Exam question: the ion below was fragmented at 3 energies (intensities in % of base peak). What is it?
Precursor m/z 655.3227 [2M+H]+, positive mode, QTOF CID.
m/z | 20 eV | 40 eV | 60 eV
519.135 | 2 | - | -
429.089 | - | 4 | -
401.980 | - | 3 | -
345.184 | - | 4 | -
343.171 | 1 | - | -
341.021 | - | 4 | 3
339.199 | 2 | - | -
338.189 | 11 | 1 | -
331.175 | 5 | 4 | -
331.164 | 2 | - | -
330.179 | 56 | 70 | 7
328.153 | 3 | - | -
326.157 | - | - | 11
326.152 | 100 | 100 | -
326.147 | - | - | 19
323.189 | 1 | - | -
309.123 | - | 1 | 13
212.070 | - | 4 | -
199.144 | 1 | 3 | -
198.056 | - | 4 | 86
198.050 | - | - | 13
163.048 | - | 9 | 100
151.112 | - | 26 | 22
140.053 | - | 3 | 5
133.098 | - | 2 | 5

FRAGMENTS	326.152 C18H20N3O3+, 309.123 C18H17N2O3+
FORMULA	C18H21N3O3
SMILES	COc1ccn2c(C(=O)N3CC4(CCC4)C4COCC43)cnc2c1
